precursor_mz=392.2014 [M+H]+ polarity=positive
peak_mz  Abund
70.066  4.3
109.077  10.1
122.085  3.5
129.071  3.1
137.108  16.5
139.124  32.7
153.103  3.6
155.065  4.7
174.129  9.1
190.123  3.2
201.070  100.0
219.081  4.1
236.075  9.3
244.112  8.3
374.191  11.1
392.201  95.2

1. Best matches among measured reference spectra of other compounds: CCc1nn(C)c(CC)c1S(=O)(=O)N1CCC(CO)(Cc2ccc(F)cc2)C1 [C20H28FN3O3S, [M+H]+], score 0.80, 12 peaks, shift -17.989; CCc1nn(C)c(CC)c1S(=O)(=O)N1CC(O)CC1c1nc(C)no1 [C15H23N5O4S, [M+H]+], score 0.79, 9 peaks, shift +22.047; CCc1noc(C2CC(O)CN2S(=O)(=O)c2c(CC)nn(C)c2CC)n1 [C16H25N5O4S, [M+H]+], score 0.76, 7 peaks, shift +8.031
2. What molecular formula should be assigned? C20H29N3O3S
3. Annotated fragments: 374.191 C20H28N3O2S+, 236.075 C12H14NO2S+, 139.124 C8H15N2+, 137.108 C8H13N2+, 109.077 C6H9N2+
4. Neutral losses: H2O (water) to 374.191
5. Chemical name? [(3R,4R)-1-[(3,5-diethyl-1-methyl-1H-pyrazol-4-yl)sulfonyl]-4-phenylpiperidin-3-yl]methanol
6. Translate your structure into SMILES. CCc1nn(C)c(CC)c1S(=O)(=O)N1CCC(c2ccccc2)C(CO)C1
7. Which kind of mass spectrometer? Bruker timsTOF Pro 2
8. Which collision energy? stepped 20/40/60 eV
9. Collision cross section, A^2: 193.1
